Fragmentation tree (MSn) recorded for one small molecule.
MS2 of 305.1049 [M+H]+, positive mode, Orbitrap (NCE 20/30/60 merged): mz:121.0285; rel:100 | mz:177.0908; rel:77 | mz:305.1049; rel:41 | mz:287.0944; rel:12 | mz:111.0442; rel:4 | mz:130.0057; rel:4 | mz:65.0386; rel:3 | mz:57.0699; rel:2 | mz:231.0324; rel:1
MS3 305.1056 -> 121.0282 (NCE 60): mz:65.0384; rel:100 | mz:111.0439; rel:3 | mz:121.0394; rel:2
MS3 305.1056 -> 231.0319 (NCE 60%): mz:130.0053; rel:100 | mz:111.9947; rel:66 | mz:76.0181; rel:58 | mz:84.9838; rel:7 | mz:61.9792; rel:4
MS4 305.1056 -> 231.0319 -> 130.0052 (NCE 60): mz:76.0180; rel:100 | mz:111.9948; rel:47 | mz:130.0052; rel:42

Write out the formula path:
C16H18ClN2O2+ -(C9H13ClN2)-> C7H5O2+
C16H18ClN2O2+ -(C4H10O)-> C12H8ClN2O+
1. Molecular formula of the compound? C16H17ClN2O2
2. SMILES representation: CCCCOc1ccc(C(=O)Nc2ccc(Cl)cn2)cc1
3. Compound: 4-butoxy-N-(5-chloropyridin-2-yl)benzamide
